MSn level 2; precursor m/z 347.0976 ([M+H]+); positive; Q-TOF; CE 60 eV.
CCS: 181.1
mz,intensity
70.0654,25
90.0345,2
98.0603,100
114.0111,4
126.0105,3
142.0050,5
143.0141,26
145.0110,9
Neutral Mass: 346.0896
Precursor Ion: C15H18ClF2N2O3+
Fragments: 142.0050 C6H5ClNO+, 98.0603 C5H8NO+, 70.0654 C4H8N+
Formula: C15H17ClF2N2O3
Rdbe: 7
Groups: amide; lactam; benzene ring; aryl chloride
Smiles: O=C(CC1CCCC(=O)N1)Nc1ccc(Cl)cc1OCC(F)F
